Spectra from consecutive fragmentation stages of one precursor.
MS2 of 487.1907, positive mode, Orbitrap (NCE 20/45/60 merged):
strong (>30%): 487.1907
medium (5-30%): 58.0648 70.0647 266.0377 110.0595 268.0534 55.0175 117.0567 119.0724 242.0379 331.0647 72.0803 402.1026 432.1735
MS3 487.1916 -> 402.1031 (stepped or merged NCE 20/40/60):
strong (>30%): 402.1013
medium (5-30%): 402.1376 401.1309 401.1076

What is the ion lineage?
C26H27N6O2S+ -(C5H11N)-> C21H16N5O2S+
1. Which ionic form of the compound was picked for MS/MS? [M+H]+
2. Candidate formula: C26H26N6O2S
3. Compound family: Piperazines
4. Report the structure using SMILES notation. C=CC(=O)Nc1cccc(Oc2nc(Nc3ccc(N4CCN(C)CC4)cc3)nc3ccsc23)c1
5. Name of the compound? Olmutinib
